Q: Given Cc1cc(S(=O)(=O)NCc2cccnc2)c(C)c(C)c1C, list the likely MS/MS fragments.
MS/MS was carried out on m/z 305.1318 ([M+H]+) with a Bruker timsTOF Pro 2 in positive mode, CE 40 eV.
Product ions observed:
strong (>30%): 107.0607 [C6H7N2+] 79.0422 [C5H5N+] 108.0681 [C6H8N2+]
medium (5-30%): 133.1019 [C10H13+] 305.1322 [C16H21N2O2S+] 80.0496 [C5H6N+] 119.0858 [C9H11+] 134.1073 [C10H14+]
